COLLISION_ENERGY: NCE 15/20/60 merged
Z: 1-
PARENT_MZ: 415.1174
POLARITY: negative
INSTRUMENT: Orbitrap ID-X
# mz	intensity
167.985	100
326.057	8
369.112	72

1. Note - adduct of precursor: [M+HCOO]-
2. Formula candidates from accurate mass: C10H20F5N4O3P (-0.3 ppm), C18H27O2PS2 (+0.5 ppm), C19H19ClN4O2 (-1.2 ppm), C10H21ClFN8O2P (-1.5 ppm); 58 CHNOPSFCl formulas within 5 ppm
3. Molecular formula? C19H19ClN4O2
4. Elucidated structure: c1ncc(C(=O)Nc2ccc(OCCC)c(Cl)c2)cc1-c1cnn(C)c1
